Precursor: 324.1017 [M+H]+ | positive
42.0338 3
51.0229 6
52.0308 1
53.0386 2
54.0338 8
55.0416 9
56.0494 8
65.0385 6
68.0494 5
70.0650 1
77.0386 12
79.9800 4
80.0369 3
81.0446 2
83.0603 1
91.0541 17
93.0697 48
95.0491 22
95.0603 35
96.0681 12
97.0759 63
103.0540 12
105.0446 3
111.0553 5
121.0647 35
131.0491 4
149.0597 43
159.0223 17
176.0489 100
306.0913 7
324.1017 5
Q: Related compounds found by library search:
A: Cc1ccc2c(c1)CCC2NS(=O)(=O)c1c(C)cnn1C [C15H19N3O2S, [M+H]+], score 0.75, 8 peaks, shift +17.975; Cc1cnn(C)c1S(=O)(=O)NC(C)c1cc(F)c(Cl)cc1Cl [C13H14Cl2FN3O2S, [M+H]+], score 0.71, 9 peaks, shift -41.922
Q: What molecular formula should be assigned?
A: C14H17N3O4S
Q: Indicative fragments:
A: 91.0541 = benzyl/tropylium, 77.0386 = phenyl
Q: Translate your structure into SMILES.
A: Cc1cnn(C)c1S(=O)(=O)NCc1ccccc1CC(=O)O
Q: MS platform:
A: Orbitrap ID-X, MSn scans merged into one pseudo-MS2
Q: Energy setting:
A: NCE 15/20/40/60 merged
